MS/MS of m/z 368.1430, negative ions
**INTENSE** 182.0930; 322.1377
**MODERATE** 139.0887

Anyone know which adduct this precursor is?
[M+HCOO]-
Determine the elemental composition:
C16H19F2N3O2
How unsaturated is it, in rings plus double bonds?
8
So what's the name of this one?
3-cyclopropaneamido-N-[2-(2,5-difluorophenyl)ethyl]azetidine-1-carboxamide
Assigned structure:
O=C(NC1CN(C(=O)NCCc2cc(F)ccc2F)C1)C1CC1
Instrument:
Bruker timsTOF Pro 2
Collision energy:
20 eV
CCS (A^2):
186.6
